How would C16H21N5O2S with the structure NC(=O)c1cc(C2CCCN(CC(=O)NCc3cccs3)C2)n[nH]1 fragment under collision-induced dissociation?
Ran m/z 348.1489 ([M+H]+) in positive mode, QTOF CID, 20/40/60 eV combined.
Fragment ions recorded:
**mid-size peaks (5-30%)** 91.054, 135.093 [C8H11N2+], 147.056 [C8H7N2O+], 207.124 [C10H15N4O+], 331.123 [C16H19N4O2S+]
**big peaks (>30%)** 97.011 [C5H5S+], 190.098 [C10H12N3O+], 348.150 [C16H22N5O2S+]
